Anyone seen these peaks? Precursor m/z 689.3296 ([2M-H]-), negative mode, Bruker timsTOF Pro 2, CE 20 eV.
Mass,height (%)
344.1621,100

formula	C18H23N3O4
